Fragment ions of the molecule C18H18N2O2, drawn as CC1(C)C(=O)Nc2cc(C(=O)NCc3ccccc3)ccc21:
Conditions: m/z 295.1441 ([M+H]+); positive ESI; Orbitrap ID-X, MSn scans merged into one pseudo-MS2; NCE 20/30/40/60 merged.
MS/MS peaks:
large (above 30% of base peak): 65.039 91.054 | medium (5-30%): 117.057 178.086 188.071 295.145 | small (below 5%): 51.023 63.023 89.039 132.081 145.052
